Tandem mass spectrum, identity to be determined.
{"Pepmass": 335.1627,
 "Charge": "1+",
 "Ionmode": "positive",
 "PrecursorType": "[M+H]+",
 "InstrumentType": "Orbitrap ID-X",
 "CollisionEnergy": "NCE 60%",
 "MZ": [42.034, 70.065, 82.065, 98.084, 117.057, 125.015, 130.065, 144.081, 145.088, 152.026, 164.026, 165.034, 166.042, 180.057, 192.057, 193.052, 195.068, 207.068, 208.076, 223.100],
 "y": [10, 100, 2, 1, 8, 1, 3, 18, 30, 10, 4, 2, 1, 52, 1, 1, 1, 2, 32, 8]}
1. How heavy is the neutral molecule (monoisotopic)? 334.1560
2. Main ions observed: 180.057 C10H11ClN+; 145.088 C10H11N+; 70.065 C4H8N+
3. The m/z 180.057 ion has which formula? C10H11ClN+
4. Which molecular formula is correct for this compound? C17H23ClN4O
5. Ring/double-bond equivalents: 8
6. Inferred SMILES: Cc1ccc(Cl)cc1N1CCN(Cc2nc(C(C)C)no2)CC1
